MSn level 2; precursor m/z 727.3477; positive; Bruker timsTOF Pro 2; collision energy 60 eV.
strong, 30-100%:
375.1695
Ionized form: [2M+Na]+. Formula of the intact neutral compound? C21H24N2O3.
